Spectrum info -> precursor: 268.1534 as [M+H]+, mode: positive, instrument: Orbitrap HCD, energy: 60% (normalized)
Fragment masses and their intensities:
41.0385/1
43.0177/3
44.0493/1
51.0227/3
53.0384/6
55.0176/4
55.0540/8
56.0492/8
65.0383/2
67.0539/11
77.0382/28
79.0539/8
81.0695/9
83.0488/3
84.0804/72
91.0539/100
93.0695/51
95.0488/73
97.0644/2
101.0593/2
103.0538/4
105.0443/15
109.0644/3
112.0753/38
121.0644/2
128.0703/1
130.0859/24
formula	C14H21NO4
smiles	O=C(O)C1CCCN(C(=O)C2CC23CCOCC3)C1
